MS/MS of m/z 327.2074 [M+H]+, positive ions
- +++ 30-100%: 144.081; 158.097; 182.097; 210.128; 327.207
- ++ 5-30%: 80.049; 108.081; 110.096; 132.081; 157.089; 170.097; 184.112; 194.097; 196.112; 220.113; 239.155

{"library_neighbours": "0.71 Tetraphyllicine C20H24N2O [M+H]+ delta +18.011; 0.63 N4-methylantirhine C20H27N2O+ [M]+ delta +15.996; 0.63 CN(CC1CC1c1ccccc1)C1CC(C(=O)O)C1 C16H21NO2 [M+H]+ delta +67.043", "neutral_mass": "326.1994", "formula": "C20H26N2O2", "precursor_ion": "C20H27N2O2+", "np_class": "Alkaloids / Tryptophan alkaloids", "smiles": "CCC1C2CC3C4N(C)c5ccccc5C45CC(C2C5O)N3C1O", "name": "Aritmina", "instrument": "Orbitrap ID-X", "collision_energy": "60% (normalized)"}
